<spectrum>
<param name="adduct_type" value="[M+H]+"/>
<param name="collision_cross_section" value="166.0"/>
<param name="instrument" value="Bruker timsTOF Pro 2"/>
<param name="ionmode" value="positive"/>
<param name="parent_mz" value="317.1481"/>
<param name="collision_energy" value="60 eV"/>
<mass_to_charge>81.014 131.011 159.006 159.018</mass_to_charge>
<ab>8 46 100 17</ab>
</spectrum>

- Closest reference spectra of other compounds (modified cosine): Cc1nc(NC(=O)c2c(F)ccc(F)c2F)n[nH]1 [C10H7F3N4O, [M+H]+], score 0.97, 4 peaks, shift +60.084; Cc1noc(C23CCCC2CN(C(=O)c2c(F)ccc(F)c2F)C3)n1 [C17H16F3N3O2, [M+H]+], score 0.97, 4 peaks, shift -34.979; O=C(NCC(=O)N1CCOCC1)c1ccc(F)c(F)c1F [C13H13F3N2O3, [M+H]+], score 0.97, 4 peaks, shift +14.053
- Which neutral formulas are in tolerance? C15H19F3N2O2 (+3.0 ppm), C8H22FN6O4P (-5.0 ppm), C13H24N4OS2 (+5.3 ppm), C12H26ClFN2O2S (+6.5 ppm); 43 CHNOPSFCl formulas within 10 ppm
- What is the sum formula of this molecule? C15H19F3N2O2
- Assign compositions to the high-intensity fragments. 159.006 C7H2F3O+, 131.011 C6H2F3+
- Connectivity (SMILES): NCCCOC1CCN(C(=O)c2ccc(F)c(F)c2F)CC1
- Name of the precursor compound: 3-{[1-(2,3,4-trifluorobenzoyl)piperidin-4-yl]oxy}propan-1-amine
